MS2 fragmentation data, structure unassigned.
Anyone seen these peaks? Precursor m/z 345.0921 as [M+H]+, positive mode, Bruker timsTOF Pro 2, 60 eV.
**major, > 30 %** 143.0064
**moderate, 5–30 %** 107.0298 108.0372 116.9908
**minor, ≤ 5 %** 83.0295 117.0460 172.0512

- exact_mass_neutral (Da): 344.0840
- Any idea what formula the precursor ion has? C17H15ClFN4O+
- Assign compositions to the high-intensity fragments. 143.0064 C7H5ClF+; 108.0372 C7H5F+; 107.0298 C7H4F+
- Any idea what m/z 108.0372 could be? C7H5F+
- Product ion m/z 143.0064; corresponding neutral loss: C10H10N4O
- State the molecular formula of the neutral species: C17H14ClFN4O
- Index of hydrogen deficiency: 12
- Key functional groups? amide, benzene ring, aryl fluoride, aryl chloride
- Identify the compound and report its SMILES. CN(Cc1c(F)cccc1Cl)C(=O)c1cnn(-c2ccccc2)n1
